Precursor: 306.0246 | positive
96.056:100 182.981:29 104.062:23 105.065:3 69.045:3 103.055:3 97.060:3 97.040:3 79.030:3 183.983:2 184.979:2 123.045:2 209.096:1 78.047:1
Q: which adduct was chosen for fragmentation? [M+H]+. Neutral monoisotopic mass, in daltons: 305.0164. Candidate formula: C13H12BrN3O. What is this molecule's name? 2-(4-bromophenyl)-N-(pyrazin-2-yl)propanamide. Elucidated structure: CC(C(=O)Nc1cnccn1)c1ccc(Br)cc1. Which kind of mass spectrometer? Bruker timsTOF Pro 2. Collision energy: 40 eV. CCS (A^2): 169.7.
